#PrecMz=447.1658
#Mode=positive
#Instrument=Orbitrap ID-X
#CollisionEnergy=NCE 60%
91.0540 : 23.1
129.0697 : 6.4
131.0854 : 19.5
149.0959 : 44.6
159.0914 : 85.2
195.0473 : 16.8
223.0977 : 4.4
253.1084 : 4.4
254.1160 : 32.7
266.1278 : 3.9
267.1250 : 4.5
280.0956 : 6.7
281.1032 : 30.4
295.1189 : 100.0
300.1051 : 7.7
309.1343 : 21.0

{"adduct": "[M+H]+", "precursor_ion": "C24H23N4O5+", "formula": "C24H22N4O5", "rdbe": "16", "smiles": "COc1ccc2nc(-c3ccc(C)c(NC(=O)C(C)Oc4ccc5c(c4)OCO5)c3)cn2n1"}
